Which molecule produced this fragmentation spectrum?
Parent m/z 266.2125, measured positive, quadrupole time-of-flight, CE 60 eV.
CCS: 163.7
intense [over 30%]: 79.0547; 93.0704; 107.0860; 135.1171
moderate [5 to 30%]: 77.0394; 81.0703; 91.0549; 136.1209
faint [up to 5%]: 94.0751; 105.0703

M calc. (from [M+H]+): 266.2125 - 1.0073 = 265.2052 Da
6 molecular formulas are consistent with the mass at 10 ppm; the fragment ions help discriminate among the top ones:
C9H27N7S +1.4 ppm, 0%
C16H27NO2 +3.9 ppm, 97%
C11H28ClN5 +7.2 ppm, 0%
C11H25F2N5 -9.7 ppm, 0%
C9H24FN7O +9.8 ppm, 39%
Highest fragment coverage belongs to C16H27NO2, which deviates by +3.9 ppm and has RDBE 4.
MS2 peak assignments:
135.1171 C10H15+, loss of C6H13NO2
107.0860 C8H11+, loss of C8H17NO2
93.0704 C7H9+, loss of C9H19NO2
81.0703 C6H9+, loss of C10H19NO2
79.0547 C6H7+, loss of C10H21NO2
Parts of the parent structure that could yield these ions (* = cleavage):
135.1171 *C12CC3CC(CC(C3)C1)C2
Matched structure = N-(1-methoxybutan-2-yl)adamantane-1-carboxamide, C16H27NO2, CCC(COC)NC(=O)C12CC3CC(CC(C3)C1)C2
